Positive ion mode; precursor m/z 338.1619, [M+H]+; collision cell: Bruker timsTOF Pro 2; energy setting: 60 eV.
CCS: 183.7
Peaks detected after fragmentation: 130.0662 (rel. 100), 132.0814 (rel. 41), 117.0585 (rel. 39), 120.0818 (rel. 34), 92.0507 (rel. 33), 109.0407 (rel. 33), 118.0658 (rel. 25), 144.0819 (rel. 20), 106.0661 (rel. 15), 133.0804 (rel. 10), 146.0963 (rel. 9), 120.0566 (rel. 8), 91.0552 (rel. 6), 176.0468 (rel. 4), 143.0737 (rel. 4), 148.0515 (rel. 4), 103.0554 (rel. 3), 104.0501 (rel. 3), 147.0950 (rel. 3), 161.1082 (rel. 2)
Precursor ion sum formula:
C18H20N5O2+
Formula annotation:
C18H19N5O2
Functional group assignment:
amide, pyridine, piperidine, pyrazole
Any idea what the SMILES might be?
Cn1ccc(-c2cc(C(=O)N3CCC(c4cccnc4)CC3)no2)n1
